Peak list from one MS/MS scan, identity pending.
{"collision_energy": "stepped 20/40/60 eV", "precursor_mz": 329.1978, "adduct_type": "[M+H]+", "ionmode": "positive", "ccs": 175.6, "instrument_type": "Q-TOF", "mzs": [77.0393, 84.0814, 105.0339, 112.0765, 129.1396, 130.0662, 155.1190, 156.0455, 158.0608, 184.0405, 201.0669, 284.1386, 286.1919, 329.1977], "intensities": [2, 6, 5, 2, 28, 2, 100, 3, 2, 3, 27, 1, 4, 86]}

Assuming [M+H]+, subtracting the adduct gives 329.1978 - 1.0073 = 328.1905 Da for the neutral.
10 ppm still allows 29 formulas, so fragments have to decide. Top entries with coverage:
C9H26FN8O2P +1.5 ppm, 93%
C18H24N4O2 +1.8 ppm, 97%
C11H21FN10O +6.5 ppm, 81%
Best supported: C18H24N4O2, mass error +1.8 ppm, RDBE 9.
Explained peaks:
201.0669 C11H9N2O2+, loss of C7H16N2
184.0405 C11H6NO2+, loss of C7H19N3
155.1190 C8H15N2O+, loss of C10H10N2O
129.1396 C7H17N2+, loss of C11H8N2O2
84.0814 C5H10N+, loss of C13H15N3O2
Structural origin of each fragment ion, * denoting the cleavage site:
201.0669 *C(=O)Nc1c(C)noc1-c1ccccc1
155.1190 *C(=O)N1CCC(CN(C)C)C1
129.1396 *N1CCC(CN(C)C)C1
It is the C18H24N4O2 compound drawn as Cc1noc(-c2ccccc2)c1NC(=O)N1CCC(CN(C)C)C1.
